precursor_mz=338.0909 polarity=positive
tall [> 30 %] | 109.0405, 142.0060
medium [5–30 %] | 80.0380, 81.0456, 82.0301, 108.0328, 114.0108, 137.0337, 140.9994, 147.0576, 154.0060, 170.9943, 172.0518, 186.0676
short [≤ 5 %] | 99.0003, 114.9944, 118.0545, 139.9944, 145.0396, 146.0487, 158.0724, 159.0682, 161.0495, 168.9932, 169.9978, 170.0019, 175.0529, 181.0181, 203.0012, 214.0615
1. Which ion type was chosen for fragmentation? [M+H]+
2. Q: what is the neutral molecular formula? C15H16ClN3O4
3. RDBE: 9
4. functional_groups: carboxylic acid; amide; benzene ring; pyrazole; aryl chloride
5. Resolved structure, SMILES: CCCOc1ccc(NC(=O)c2cc(C(=O)O)nn2C)cc1Cl
6. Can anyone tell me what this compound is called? 5-[(3-chloro-4-propoxyphenyl)carbamoyl]-1-methyl-1H-pyrazole-3-carboxylic acid
7. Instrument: Bruker timsTOF Pro 2
8. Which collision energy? 60 eV
9. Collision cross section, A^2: 272.0
